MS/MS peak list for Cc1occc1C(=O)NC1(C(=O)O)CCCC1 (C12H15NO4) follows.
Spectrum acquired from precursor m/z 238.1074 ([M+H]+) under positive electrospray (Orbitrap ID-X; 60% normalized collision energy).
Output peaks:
-----
[43.018, 74]
[53.038, 35]
[84.081, 101]
[109.028, 1000]
-----
